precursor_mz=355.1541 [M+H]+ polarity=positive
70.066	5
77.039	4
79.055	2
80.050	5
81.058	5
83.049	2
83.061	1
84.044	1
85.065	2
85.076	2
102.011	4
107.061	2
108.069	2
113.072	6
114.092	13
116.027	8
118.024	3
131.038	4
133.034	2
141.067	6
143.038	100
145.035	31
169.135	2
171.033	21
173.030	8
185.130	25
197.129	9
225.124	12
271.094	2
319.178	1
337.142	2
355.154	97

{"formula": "C16H23ClN4O3", "diagnostic_ions": "70.066 = pyrrolinium (proline/pyrrolidine immonium)", "smiles": "Cc1c(Cl)c(C)nn1CC(=O)NC1CCN(C2CCOCC2)C1=O", "instrument": "Bruker timsTOF Pro 2", "collision_energy": "20/40/60 eV combined", "ccs": "184.2"}
